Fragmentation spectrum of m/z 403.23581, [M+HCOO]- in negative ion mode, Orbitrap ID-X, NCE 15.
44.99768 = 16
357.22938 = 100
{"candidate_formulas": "C13H30N10S (+0.1 ppm), C20H30N4O2 (+2.0 ppm), C10H31FN10OS (-3.1 ppm); 14 CHNOPSFCl formulas within 5 ppm", "formula": "C20H30N4O2", "fragments": "357.22938 C20H29N4O2-", "smiles": "CC(NC(=O)CC1CCCCC1)C(=O)NC1CCN(c2ccccn2)C1"}
